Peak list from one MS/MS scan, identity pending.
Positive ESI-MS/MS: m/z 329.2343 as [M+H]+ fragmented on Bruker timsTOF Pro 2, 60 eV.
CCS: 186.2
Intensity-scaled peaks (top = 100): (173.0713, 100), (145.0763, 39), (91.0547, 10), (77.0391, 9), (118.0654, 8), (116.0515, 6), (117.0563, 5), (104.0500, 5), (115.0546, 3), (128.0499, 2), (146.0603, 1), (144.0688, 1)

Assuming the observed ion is [M+H]+, M is 329.2343 - 1.0073 = 328.2270 Da.
We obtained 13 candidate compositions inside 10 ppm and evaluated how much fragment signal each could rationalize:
C11H30ClFN8 +1.3 ppm, 53%
C19H28N4O +2.2 ppm, 94%
C9H26F2N10O +3.4 ppm, 53%
C12H25FN10 +6.9 ppm, 18%
Given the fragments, C19H28N4O is the most plausible formula (+2.2 ppm; RDBE 8).
Assign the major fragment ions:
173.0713 C10H9N2O+, loss of C9H20N2
145.0763 C9H9N2+, loss of C10H20N2O
116.0515 C8H6N+, loss of C11H23N3O
91.0547 C7H7+, loss of C12H22N4O
77.0391 C6H5+, loss of C13H24N4O
It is N-(4,4-dimethyl-1-propylpyrrolidin-3-yl)-6,7-dimethylpyrazolo[1,5-a]pyridine-3-carboxamide, C19H28N4O; SMILES string CCCN1CC(NC(=O)c2cnn3c(C)c(C)ccc23)C(C)(C)C1.
Any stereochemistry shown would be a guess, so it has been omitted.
